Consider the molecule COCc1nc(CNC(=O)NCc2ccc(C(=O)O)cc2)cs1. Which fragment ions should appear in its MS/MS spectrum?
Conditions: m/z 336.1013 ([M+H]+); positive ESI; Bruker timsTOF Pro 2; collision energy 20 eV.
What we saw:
127.0332 / 7 C5H7N2S+
135.0449 / 3 C8H7O2+
142.0328 / 98 C6H8NOS+
153.0122 / 10 C6H5N2OS+
159.0593 / 100 C6H11N2OS+
185.0385 / 19
276.0851 / 3
336.1023 / 2 C15H18N3O4S+
